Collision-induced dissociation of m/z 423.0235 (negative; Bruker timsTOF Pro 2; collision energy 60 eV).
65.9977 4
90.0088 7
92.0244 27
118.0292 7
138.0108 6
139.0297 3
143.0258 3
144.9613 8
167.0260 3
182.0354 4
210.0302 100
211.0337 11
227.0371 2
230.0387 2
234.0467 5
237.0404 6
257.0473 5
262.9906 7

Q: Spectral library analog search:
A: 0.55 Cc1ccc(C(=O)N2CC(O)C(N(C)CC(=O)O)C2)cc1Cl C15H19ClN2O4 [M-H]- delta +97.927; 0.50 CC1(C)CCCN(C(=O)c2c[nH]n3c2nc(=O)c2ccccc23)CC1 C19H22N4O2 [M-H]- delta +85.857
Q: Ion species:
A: [M-H]-
Q: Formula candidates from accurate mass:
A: C16H13N2O10P (0.0 ppm), C18H12Cl2F2N4O2 (+0.6 ppm), C17H9F4N4O3P (-9.6 ppm); 331 CHNOPSFCl formulas within 10 ppm
Q: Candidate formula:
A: C18H12Cl2F2N4O2
Q: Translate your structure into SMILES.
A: O=C(Nc1cnn(C(F)F)c1)c1ccc(NC(=O)c2cc(Cl)cc(Cl)c2)cc1
